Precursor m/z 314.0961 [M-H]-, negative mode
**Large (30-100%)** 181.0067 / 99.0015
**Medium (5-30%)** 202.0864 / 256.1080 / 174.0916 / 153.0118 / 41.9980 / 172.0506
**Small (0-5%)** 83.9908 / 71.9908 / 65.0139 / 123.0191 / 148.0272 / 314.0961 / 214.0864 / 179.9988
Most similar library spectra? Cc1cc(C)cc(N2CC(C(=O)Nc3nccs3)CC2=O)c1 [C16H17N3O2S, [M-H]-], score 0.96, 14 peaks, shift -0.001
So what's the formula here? C16H17N3O2S
Annotate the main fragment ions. 202.0864 C12H12NO2-, 181.0067 C7H5N2O2S-, 174.0916 C11H12NO-, 153.0118 C6H5N2OS-, 123.0191 C5H3N2O2-, 99.0015 C3H3N2S-, 83.9908 C3H2NS-, 41.9980 CNO-
Which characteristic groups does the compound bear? amide, lactam, benzene ring, thiazole
Compound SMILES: c1cc(N2CC(C(=O)Nc3nccs3)CC2=O)c(C)cc1C
MS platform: Orbitrap ID-X
Energy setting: NCE 45%
